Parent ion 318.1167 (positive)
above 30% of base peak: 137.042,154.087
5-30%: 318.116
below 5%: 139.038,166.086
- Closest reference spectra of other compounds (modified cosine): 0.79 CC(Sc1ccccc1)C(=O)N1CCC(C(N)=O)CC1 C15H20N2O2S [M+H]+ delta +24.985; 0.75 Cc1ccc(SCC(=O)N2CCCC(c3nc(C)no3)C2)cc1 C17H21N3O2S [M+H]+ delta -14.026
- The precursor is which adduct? [M+H]+
- Elemental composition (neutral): C17H19NO3S
- Notes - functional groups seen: amide, methoxy, thioether, benzene ring
- SMILES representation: COc1cc(NC(=O)CSc2ccc(C)cc2)cc(OC)c1
- Chemical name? N-(3,5-dimethoxyphenyl)-2-[(4-methylphenyl)sulfanyl]acetamide
- Instrument: Bruker timsTOF Pro 2
- CE: 20 eV
- Collision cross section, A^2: 174.8
